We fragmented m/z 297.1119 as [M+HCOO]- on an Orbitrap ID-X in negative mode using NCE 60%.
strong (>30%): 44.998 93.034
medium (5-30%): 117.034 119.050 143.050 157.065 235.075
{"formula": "C17H16O2", "rdbe": "10", "class": "Lignans, neolignans and related compounds", "name": "(-)-nyasol", "smiles": "C=CC(C=Cc1ccc(O)cc1)c1ccc(O)cc1", "reported_from": "Anemarrhena asphodeloides, Hypoxis angustifolia, Drimiopsis burkei, Asparagus cochinchinensis and 4 more"}
